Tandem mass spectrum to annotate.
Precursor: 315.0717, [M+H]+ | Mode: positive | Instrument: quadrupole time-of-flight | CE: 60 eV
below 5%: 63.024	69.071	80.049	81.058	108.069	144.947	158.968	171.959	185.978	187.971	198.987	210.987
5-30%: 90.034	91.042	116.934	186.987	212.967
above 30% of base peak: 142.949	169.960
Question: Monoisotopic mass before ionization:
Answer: 314.0630
Question: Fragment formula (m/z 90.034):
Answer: C6H4N+
Question: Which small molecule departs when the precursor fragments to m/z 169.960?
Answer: C7H15NO2
Question: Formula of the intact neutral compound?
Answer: C13H19BrN2O2
Question: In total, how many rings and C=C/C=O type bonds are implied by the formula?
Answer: 5
Question: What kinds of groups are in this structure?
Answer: amide, methoxy, pyridine, aryl bromide
Question: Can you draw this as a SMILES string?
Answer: CCC(C)C(OC)C(=O)Nc1ccc(Br)c(C)n1
